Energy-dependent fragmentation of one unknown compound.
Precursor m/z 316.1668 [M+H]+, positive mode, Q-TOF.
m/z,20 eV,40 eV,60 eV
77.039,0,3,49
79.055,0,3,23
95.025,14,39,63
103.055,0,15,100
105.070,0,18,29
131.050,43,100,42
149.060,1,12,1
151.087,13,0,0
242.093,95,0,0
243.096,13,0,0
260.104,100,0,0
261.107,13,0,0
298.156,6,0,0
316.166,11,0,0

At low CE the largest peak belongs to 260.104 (C13H14N3O3+); by high CE, 103.055 (C8H7+) is largest.
Q: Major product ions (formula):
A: 260.104 C13H14N3O3+; 242.093 C13H12N3O2+; 151.087 C8H11N2O+; 149.060 C9H9O2+; 131.050 C9H7O+; 105.070 C8H9+; 103.055 C8H7+; 95.025 C4H3N2O+
Q: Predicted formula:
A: C17H21N3O3
Q: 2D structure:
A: CC(C)(C)n1cc(C(=O)NCCc2ccc(C(=O)O)cc2)cn1
